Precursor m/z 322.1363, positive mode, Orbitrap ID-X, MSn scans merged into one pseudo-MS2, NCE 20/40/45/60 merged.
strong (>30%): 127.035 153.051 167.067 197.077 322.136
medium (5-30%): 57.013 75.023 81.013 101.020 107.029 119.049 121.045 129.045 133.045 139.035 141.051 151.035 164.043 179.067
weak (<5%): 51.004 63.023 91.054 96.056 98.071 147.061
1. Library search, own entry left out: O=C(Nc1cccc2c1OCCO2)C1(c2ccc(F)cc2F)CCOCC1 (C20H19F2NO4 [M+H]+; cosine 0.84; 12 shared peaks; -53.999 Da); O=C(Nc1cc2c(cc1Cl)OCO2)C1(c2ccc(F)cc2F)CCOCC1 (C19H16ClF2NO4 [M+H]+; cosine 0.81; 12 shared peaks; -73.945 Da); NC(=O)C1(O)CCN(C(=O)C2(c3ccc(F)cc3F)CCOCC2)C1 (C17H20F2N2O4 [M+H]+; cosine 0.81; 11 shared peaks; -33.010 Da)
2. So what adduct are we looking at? [M+H]+
3. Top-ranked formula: C16H17F2N3O2
4. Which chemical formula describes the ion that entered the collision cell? C16H18F2N3O2+
5. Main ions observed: 197.077 C11H11F2O+; 179.067 C11H9F2+; 167.067 C10H9F2+; 153.051 C9H7F2+; 141.051 C8H7F2+; 139.035 C8H5F2+; 133.045 C9H6F+; 127.035 C7H5F2+
6. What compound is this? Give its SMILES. Cn1cc(NC(=O)C2(c3ccc(F)cc3F)CCOCC2)cn1
7. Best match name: 4-(2,4-difluorophenyl)-N-(1-methyl-1H-pyrazol-4-yl)oxane-4-carboxamide
